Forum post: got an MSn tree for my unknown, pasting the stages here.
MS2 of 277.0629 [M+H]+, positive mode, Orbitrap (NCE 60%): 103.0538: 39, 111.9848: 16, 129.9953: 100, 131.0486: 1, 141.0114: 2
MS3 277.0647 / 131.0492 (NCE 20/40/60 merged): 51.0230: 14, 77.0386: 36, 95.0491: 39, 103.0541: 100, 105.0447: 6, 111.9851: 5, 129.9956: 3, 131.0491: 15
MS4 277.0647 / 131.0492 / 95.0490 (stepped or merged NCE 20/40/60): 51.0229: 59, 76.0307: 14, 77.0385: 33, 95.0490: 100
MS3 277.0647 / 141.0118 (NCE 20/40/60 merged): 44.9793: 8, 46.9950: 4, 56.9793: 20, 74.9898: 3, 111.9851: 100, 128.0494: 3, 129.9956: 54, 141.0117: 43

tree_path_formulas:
C13H13N2O3S+, minus C4H6N2O2S gives C9H7O+, minus C3 gives C6H7O+
C13H13N2O3S+, minus C8H8O2 gives C5H5N2OS+
FORMULA	C13H12N2O3S
NAME	2-phenyl-3-[(1,3-thiazol-4-yl)formamido]propanoic acid
SMILES	O=C(NCC(C(=O)O)c1ccccc1)c1cscn1
